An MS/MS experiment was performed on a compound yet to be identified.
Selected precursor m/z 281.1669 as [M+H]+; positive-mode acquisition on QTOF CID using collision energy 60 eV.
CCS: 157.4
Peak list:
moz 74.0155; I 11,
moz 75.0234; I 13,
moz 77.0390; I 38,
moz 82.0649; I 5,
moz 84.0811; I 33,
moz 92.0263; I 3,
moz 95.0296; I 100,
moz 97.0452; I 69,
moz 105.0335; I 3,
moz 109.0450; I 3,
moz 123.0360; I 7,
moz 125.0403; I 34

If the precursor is [M+H]+, then M = 281.1669 - 1.0073 = 280.1596 Da.
Mass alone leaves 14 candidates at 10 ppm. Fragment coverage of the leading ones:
C8H21FN8S +0.8 ppm, 50%
C15H21FN2O2 +3.3 ppm, 100%
C15H24N2OS -4.7 ppm, 45%
C18H20N2O +7.4 ppm, 44%
C8H18F2N8O +8.8 ppm, 40%
Note: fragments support C15H21FN2O2 best. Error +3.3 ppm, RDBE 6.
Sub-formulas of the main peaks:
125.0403 C7H6FO+, loss of C8H16N2O
97.0452 C6H6F+, loss of C9H16N2O2
95.0296 C6H4F+, loss of C9H18N2O2
84.0811 C5H10N+, loss of C10H12FNO2
77.0390 C6H5+, loss of C9H17FN2O2; phenyl
75.0234 C6H3+, loss of C9H19FN2O2
74.0155 C6H2+, loss of C9H20FN2O2
The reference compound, c1ccc(F)c(OCCC(=O)N2CCC(CNC)C2)c1, has the formula C15H21FN2O2.
